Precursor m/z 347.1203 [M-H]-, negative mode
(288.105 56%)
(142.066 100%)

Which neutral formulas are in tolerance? C21H17FN2O2 (+0.5 ppm), C13H21FN4O4S (+2.4 ppm), C18H18F2N2O3 (-2.8 ppm); 44 CHNOPSFCl formulas within 5 ppm
What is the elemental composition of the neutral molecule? C21H17FN2O2
What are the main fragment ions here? 142.066 C10H8N-
Index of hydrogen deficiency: 14
Chemical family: Indoles and derivatives / Indolyl carboxylic acids and derivatives
SMILES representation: Cc1c(Cc2ccc3ccccc3n2)c2cc(F)ccc2n1CC(=O)O
Instrument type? Orbitrap ID-X
Energy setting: NCE 60
